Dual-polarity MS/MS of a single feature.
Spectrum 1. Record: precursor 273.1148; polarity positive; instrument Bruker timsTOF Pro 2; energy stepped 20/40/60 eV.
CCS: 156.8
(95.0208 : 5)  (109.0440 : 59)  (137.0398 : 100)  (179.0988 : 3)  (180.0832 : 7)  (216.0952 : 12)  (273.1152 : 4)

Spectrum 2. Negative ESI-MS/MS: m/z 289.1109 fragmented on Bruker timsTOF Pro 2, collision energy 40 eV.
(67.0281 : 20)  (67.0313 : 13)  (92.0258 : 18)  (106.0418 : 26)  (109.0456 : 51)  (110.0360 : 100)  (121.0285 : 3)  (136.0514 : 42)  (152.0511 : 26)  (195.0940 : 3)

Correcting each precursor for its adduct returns 290.1181 from 273.1148 as [M+H-H2O]+; 290.1182 from 289.1109 as [M-H]-.
- Identify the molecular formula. C14H15FN4O2
- Label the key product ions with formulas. from the [M+H-H2O]+ precursor, 180.0832 C10H11FNO+; 137.0398 C8H6FO+; 109.0440 C7H6F+
- SMILES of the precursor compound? Cc1cc(F)ccc1C(=O)NCCNC(=O)c1ccn[nH]1
